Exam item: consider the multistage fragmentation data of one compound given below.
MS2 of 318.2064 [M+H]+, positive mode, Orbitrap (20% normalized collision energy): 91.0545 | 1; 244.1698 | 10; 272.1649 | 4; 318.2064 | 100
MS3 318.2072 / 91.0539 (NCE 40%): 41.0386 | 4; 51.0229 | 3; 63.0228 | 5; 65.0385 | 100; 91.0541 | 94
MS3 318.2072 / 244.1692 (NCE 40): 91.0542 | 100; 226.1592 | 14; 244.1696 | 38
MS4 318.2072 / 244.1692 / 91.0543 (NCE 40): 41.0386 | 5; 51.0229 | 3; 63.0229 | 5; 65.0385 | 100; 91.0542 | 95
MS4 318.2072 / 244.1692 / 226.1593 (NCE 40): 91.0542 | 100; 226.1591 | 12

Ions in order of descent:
C19H28NO3+, minus C12H21NO3 gives C7H7+
C19H28NO3+, minus C3H6O2 gives C16H22NO+, minus C9H15NO gives C7H7+
C19H28NO3+, minus C3H6O2 gives C16H22NO+, minus H2O gives C16H20N+
Neutral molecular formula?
C19H27NO3
2D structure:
CCOC(=O)C12CCC(O)CC1CCN(Cc1ccccc1)C2
What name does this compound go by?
ethyl 2-benzyl-6-hydroxyoctahydro-8a(1H)-isoquinolinecarboxylate
